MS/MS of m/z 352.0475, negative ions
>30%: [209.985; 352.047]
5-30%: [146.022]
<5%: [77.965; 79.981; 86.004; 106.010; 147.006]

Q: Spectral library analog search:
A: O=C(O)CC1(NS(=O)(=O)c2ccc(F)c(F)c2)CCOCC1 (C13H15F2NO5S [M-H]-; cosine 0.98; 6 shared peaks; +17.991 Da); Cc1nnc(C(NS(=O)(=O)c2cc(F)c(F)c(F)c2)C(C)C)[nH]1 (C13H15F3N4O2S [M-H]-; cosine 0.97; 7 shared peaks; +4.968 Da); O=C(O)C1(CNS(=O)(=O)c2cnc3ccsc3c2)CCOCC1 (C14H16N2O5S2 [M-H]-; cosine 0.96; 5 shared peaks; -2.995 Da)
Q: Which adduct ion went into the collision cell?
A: [M-H]-
Q: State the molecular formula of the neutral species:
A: C13H14F3NO5S
Q: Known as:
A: 4-[(3,4,5-trifluorobenzenesulfonamido)methyl]oxane-4-carboxylic acid
Q: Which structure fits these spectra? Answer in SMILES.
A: O=C(O)C1(CNS(=O)(=O)c2cc(F)c(F)c(F)c2)CCOCC1
Q: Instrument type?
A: Bruker timsTOF Pro 2
Q: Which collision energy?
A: stepped 20/40/60 eV
Q: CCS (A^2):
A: 169.0
